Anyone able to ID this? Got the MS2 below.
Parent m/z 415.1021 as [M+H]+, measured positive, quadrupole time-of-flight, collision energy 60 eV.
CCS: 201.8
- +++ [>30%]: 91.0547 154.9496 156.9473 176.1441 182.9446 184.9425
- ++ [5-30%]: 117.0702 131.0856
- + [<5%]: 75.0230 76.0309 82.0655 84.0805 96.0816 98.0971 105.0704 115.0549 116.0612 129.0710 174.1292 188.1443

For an [M+H]+ ion, the uncharged species has mass 415.1021 - 1.0073 = 414.0948 Da.
Allowing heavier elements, C21H23BrN2O2 fits at +1.3 ppm (RDBE 11).
How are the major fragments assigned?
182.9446 C7H4BrO+, loss of C14H20N2O
176.1441 C12H18N+, loss of C9H6BrNO2
154.9496 C6H4Br+, loss of C15H20N2O2
117.0702 C9H9+, loss of C12H15BrN2O2
91.0547 C7H7+, loss of C14H17BrN2O2; benzyl/tropylium
Hence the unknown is c1(C(=O)NCC(=O)N2CCC(Cc3ccccc3)CC2)ccc(Br)cc1, corresponding to C21H23BrN2O2.
